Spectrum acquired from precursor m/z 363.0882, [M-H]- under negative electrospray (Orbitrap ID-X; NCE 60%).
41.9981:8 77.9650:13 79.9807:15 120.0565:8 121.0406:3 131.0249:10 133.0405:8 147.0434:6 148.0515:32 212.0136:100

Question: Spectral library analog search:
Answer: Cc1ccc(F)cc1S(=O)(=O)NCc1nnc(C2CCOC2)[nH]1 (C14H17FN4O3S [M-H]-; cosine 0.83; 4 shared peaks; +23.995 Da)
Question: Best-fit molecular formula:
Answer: C14H16N6O4S
Question: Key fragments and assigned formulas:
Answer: 212.0136 C7H6N3O3S-, 148.0515 C7H6N3O-, 133.0405 C7H5N2O-, 131.0249 C7H3N2O-, 120.0565 C6H6N3-, 79.9807 H2NO2S-, 77.9650 NO2S-, 41.9981 CNO-
Question: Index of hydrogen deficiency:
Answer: 10
Question: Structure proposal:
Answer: O=c1[nH]c2ccc(S(=O)(=O)NCc3nc(C4CCCO4)n[nH]3)cc2[nH]1
